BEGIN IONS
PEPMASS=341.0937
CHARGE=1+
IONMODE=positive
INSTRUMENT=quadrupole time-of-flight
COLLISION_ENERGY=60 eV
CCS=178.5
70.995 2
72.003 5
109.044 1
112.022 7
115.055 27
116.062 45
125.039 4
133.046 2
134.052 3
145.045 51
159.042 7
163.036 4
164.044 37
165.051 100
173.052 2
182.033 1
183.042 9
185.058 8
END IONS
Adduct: [M+H]+
Neutral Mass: 340.0857
Candidate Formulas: C10H14F6N2O4 (+1.9 ppm), C16H15F3N2OS (+2.1 ppm), C7H16ClF3N6O4 (-2.8 ppm), C9H19ClF2N2O7 (+4.5 ppm), C15H17FN2O4S (-8.5 ppm); 101 CHNOPSFCl formulas within 10 ppm
Formula: C16H15F3N2OS
Smiles: Cc1csc(CNC(=O)C2(c3cccc(C(F)(F)F)c3)CC2)n1
